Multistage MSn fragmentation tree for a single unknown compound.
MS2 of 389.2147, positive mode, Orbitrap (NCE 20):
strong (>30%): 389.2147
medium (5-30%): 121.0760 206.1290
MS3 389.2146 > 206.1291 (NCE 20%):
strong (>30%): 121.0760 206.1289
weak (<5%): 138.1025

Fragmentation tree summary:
C21H27F2N4O+ -(C10H11F2N)-> C11H16N3O+
Q: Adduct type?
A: [M+H]+
Q: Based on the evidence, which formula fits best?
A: C21H26F2N4O
Q: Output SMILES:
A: c1(CCCN2CC(NC(=O)C3CC3)C(c3nccn3C)C2)c(F)cccc1F
